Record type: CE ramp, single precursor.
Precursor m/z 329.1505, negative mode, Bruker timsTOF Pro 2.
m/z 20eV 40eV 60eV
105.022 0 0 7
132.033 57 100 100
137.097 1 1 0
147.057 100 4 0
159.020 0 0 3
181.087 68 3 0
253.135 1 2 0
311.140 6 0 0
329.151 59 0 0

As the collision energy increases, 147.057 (C8H7N2O-) gives way to 132.033 (C7H4N2O-) as the dominant ion.
ADDUCT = [M-H]-
FRAGMENTS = 181.087 C10H13O3-, 147.057 C8H7N2O-, 132.033 C7H4N2O-
FORMULA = C18H22N2O4
SMILES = COc1ccc(C#N)cc1NC(=O)CC1(C(=O)O)CCCCCC1
